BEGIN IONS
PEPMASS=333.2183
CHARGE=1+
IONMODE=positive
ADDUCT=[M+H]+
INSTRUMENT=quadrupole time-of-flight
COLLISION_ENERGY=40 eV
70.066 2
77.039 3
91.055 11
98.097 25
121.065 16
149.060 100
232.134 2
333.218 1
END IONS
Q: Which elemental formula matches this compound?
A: C19H28N2O3
Q: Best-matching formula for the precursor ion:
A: C19H29N2O3+
Q: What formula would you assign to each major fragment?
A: 149.060 C9H9O2+, 121.065 C8H9O+, 98.097 C6H12N+, 91.055 C7H7+
Q: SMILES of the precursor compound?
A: C1CC(CN2CCC(NC(=O)c3ccc(C)c(OC)c3)CC2)CO1
